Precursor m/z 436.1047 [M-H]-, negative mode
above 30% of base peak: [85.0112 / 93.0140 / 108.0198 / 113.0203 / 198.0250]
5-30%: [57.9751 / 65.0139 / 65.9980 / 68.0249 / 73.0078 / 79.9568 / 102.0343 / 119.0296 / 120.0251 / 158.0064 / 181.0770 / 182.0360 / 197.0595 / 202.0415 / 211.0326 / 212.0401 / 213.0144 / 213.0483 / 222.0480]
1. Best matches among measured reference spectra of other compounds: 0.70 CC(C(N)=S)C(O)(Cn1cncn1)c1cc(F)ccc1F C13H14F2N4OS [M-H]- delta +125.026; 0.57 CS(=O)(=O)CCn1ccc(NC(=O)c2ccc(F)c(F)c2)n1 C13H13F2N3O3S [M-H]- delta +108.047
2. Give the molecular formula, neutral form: C22H17F2N5OS
3. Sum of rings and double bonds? 16
4. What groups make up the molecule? alcohol, nitrile, benzene ring, thiazole, aryl fluoride
5. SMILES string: CC(c1nc(-c2ccc(C#N)cc2)cs1)C(O)(Cn1cncn1)c1cc(F)ccc1F
6. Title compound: Isavuconazole
7. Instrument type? Orbitrap ID-X
8. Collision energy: NCE 60
